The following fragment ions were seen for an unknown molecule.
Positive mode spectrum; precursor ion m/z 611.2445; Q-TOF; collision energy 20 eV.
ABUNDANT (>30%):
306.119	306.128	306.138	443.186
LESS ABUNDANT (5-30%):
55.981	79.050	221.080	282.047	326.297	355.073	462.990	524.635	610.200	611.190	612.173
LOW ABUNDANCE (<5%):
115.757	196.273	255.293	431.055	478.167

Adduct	[2M+H]+
Formula	C15H19N3O2S
Smiles	CC(C)C1CN(S(=O)(=O)c2ccn(C)n2)c2ccccc21
